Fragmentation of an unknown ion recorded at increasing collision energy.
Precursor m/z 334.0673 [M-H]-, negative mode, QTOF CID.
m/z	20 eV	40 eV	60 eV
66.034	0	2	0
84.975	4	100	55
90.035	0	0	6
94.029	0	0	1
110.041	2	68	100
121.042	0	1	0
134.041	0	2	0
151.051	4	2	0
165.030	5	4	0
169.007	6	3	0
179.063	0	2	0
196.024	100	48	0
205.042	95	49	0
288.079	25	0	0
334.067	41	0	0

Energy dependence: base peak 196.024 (C9H7FNOS-) at low CE -> 110.041 (C6H5FN-) at high CE.
formula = C15H14FN3O3S
smiles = Cc1cc(C(=O)N2CSCC2C(=O)Nc2cccc(F)c2)on1
name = N-(3-fluorophenyl)-3-(3-methyl-1,2-oxazole-5-carbonyl)-1,3-thiazolidine-4-carboxamide
